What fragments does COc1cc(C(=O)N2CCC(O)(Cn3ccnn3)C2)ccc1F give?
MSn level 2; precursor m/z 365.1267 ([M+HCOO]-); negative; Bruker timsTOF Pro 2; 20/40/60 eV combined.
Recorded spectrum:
# big peaks, 30-100%
236.073,365.124
# mid-size peaks, 5-30%
68.026,319.120
CCS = 179.8
